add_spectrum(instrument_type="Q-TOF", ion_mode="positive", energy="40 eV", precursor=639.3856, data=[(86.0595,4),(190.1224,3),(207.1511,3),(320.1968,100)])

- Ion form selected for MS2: [2M+H]+
- Enter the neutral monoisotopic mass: 319.1896
- So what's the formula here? C17H25N3O3
- Which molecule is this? (2R,4S)-4-hydroxy-N-{[3-(2-methylbutanamido)phenyl]methyl}pyrrolidine-2-carboxamide
- Predicted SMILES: CCC(C)C(=O)Nc1cccc(CNC(=O)C2CC(O)CN2)c1
